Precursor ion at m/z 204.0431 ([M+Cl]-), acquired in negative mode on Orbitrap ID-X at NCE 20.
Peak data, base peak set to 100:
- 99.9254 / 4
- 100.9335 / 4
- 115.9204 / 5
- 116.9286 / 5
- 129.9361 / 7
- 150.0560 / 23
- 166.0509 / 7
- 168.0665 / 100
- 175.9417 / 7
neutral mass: 169.0739
precursor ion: C8H11ClNO3-
fragments: 168.0665 C8H10NO3-, 150.0560 C8H8NO2-
formula: C8H11NO3
rdbe: 4
class: Pyridines and derivatives / Pyridoxines
name: pyridoxine
smiles: Cc1ncc(CO)c(CO)c1O
